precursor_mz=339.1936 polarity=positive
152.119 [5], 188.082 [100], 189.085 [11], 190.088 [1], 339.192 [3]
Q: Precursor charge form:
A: [M+H]+
Q: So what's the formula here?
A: C18H22N6O
Q: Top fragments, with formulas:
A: 188.082 C10H10N3O+, 152.119 C8H14N3+
Q: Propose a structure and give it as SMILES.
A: O=C(NCCc1cn2ccccc2n1)N1CCCCC1c1cn[nH]c1
Q: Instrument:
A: Bruker timsTOF Pro 2
Q: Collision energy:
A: 20 eV
Q: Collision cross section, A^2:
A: 181.2
